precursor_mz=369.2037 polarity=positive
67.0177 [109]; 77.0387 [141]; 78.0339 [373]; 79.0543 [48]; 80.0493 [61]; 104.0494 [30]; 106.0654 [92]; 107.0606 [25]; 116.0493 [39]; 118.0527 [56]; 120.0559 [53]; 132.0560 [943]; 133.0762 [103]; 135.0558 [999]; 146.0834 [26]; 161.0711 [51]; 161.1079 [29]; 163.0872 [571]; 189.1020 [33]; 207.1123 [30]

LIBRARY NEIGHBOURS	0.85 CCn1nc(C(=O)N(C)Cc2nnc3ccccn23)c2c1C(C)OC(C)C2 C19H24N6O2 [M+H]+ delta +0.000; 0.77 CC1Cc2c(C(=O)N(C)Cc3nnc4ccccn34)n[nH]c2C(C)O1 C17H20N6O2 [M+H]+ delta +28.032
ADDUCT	[M+H]+
CANDIDATE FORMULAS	C19H24N6O2 (+0.9 ppm), C17H34FO3PS (+3.8 ppm), C18H29ClN4O2 (-4.0 ppm), C20H33O2PS (+6.9 ppm); 55 CHNOPSFCl formulas within 10 ppm
FORMULA	C19H24N6O2
GROUPS	amide; pyridine; pyrazole
SMILES	CCn1nc2c(c1C(=O)N(C)Cc1nnc3ccccn13)CC(C)OC2C
INSTRUMENT	Bruker timsTOF Pro 2
COLLISION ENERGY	60 eV
CCS	194.8
